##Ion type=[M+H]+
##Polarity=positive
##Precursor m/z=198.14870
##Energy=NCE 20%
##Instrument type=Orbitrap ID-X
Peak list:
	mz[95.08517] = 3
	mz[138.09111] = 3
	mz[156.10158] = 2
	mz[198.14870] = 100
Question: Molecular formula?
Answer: C11H19NO2
Question: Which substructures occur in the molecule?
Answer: carboxylic acid, tertiary amine, piperidine, pyrrolidine
Question: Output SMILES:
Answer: CC(C)N1C2CCC1CC(C(=O)O)C2
